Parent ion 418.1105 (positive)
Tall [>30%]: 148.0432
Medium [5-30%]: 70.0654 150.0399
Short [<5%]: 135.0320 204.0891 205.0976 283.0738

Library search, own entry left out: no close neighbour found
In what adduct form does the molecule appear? [M+H]+
Which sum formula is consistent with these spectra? C16H23N3O6S2
Determine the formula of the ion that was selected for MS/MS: C16H24N3O6S2+
Neutral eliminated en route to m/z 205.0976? C5H11NO4S2
How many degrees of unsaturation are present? 7
Annotation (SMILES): CS(=O)(=O)N1CCCC1C(=O)Nc1cc(S(=O)(=O)N2CCCC2)ccc1O
Molecule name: N-[2-hydroxy-5-(pyrrolidine-1-sulfonyl)phenyl]-1-methanesulfonylpyrrolidine-2-carboxamide
Which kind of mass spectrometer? Bruker timsTOF Pro 2
Collision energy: 40 eV
CCS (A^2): 187.7
